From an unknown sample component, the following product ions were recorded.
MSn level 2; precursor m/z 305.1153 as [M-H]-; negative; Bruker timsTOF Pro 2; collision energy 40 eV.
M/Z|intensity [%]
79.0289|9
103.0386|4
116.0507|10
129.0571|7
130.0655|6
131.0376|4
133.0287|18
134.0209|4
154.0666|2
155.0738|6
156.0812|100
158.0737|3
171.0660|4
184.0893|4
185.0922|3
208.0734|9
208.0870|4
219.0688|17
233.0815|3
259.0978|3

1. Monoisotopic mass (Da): 306.1229
2. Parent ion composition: C16H13N6O-
3. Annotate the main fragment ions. 171.0660 C9H7N4-, 131.0376 C6H3N4-, 79.0289 C4H3N2-
4. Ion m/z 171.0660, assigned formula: C9H7N4-
5. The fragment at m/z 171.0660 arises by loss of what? C7H6N2O
6. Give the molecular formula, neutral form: C16H14N6O
7. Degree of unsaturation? 13
8. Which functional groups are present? amide; benzene ring; pyrimidine
9. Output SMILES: c1ncncc1NC(=O)c1nnn(-c2ccccc2)c1C1CC1
